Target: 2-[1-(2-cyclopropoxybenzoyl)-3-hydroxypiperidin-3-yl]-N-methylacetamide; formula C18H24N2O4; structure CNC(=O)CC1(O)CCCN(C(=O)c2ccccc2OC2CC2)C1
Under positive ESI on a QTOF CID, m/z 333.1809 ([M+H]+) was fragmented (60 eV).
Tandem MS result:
medium (5-30%):
79.0544 96.0810 103.0545 121.0289 133.0651 143.0497
large (30-100%):
77.0387 91.0544 105.0339 105.0704 115.0548 133.0291
Collision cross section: 175.4
